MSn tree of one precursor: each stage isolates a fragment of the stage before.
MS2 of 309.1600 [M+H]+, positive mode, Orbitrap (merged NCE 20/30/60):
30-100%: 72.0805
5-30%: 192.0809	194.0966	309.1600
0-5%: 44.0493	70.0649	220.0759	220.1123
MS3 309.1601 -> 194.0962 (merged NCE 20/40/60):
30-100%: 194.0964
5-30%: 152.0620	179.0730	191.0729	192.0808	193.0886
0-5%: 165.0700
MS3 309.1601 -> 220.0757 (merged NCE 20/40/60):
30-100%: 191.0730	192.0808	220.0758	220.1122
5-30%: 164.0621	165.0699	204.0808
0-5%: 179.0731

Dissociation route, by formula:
C19H21N2O2+ -(C5H9NO2)-> C14H12N+
C19H21N2O2+ -(C4H11NO)-> C15H10NO+
Formula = C19H20N2O2
Smiles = CN(C)CCOC(=O)C1c2ccccc2C=Cc2ncccc21
